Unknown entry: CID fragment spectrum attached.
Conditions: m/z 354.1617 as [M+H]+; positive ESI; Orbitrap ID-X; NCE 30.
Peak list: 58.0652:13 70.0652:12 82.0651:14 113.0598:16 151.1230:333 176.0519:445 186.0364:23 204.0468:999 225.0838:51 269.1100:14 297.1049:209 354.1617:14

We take [M+H]+, so the intact neutral weighs 354.1617 - 1.0073 = 353.1544 Da.
Accurate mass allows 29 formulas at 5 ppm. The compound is C17H21F2N3O3 (-1.9 ppm, 8 rings plus double bonds).
Explained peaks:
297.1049 C14H15F2N2O3+, loss of C3H7N
225.0838 C11H11F2N2O+, loss of C6H11NO2
151.1230 C9H15N2+, loss of C8H7F2NO3
The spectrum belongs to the C17H21F2N3O3 compound O=C(NC1CC1)C1CCCN(C(=O)c2cccc(OCC(F)F)n2)C1.
